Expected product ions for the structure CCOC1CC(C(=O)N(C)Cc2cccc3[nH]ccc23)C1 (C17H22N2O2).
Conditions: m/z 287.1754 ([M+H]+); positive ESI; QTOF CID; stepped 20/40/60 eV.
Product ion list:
>30%:
130.066
5-30%:
77.039	103.055	158.118
<5%:
99.045	112.076	127.076	287.176
